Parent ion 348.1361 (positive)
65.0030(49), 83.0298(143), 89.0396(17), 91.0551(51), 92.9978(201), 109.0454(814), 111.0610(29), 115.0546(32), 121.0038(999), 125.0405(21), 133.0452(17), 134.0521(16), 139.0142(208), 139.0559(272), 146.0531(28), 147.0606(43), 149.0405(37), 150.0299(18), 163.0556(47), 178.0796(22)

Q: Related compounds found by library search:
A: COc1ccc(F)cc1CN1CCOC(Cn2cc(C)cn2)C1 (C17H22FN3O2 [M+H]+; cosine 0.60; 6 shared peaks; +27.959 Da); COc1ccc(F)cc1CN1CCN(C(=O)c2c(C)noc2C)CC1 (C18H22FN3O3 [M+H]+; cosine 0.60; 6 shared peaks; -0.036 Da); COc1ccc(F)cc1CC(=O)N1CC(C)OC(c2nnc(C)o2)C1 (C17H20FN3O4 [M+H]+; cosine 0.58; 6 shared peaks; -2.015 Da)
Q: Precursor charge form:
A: [M+H]+
Q: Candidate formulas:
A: C17H18FN3O4 (+2.0 ppm), C13H25F3NO2PS (-2.2 ppm), C14H23Cl2N5O (+2.5 ppm); 74 CHNOPSFCl formulas within 10 ppm
Q: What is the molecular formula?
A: C17H18FN3O4
Q: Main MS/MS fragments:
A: 139.0559 C8H8FO+, 139.0142 C5H3N2O3+, 121.0038 C5HN2O2+, 109.0454 C7H6F+, 83.0298 C5H4F+
Q: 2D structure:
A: COc1c(F)cccc1CC1CCCN1C(=O)c1cc(C(=O)O)[nH]n1
Q: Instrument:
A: Bruker timsTOF Pro 2
Q: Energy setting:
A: 60 eV
Q: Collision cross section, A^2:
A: 178.1
